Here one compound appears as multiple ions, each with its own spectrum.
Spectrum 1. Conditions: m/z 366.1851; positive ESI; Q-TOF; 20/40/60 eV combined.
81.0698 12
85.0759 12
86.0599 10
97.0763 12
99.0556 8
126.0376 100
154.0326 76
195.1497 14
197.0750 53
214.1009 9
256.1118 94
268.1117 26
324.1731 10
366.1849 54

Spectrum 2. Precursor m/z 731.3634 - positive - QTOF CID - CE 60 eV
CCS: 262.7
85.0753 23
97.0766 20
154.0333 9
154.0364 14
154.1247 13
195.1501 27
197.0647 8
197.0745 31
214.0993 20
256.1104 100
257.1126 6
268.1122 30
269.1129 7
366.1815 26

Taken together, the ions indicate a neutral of 365.1778 from 366.1851 as [M+H]+; 365.1781 from 731.3634 as [2M+H]+.
{"formula": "C18H27N3O3S", "fragments": "from the [M+H]+ precursor, 268.1117 C12H18N3O2S+, 256.1118 C11H18N3O2S+, 197.0750 C9H13N2OS+, 154.0326 C7H8NOS+, 126.0376 C6H8NS+", "smiles": "CCCc1ncc(C(=O)N2CCN(C(C)=O)C3(CCOCC3)CC2)s1"}
